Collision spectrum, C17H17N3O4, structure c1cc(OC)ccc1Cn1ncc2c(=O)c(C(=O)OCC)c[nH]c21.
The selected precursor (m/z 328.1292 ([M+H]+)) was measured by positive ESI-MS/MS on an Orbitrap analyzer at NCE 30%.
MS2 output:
big peaks, over 30%: 121.0643 [C8H9O+] / 300.0978 [C15H14N3O4+] | mid-size peaks, 5 to 30%: 192.0399 [C8H6N3O3+] / 220.0714 [C10H10N3O3+] / 282.0872 [C15H12N3O3+]
